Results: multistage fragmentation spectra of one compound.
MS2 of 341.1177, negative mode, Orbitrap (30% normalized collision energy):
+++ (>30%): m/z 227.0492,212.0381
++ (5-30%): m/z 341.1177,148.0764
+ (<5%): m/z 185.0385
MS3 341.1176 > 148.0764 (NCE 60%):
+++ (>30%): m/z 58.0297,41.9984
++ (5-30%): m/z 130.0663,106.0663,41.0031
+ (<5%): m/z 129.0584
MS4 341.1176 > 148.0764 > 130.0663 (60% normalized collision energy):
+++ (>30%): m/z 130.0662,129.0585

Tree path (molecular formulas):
C15H21N2O5S- -(C6H11NO4S)-> C9H10NO- -(H2O)-> C9H8N-
Adduct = [M-H]-
Formula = C15H22N2O5S
Smiles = O=S(=O)(NC(CC(C)C)C(=O)O)c1ccc(C)c(NC(C)=O)c1
